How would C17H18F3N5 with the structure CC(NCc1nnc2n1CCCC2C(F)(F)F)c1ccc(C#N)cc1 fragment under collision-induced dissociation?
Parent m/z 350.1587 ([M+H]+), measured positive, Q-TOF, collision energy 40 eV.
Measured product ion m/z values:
peakList = [(130.065, 5, "C9H8N+"), (132.056, 5, "C7H6N3+"), (152.062, 4, "C7H7FN3+"), (172.068, 4, "C7H8F2N3+"), (192.075, 100, "C7H9F3N3+")]
Ion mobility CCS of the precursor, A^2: 171.4
